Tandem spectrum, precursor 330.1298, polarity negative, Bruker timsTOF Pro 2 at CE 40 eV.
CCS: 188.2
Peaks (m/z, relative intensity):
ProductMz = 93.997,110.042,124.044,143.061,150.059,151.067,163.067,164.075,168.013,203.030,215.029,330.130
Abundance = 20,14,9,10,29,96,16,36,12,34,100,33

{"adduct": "[M-H]-", "formula": "C14H22FN3O3S", "smiles": "C1CN(c2ccc(S(=O)(=O)NC)cc2F)CCC1NCCO"}
